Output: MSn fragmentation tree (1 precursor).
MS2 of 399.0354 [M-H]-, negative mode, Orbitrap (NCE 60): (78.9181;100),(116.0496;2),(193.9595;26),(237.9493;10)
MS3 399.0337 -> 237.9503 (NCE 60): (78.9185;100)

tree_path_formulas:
C19H16BrN2O3- -(C10H11NO)-> C9H5BrNO2-
- State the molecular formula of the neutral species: C19H17BrN2O3
- Class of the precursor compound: Benzene and substituted derivatives / Benzoic acids and derivatives
- Annotated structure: c1cc(Br)ccc1C(=O)NC(Cc1c[nH]c2ccccc12)C(=O)OC
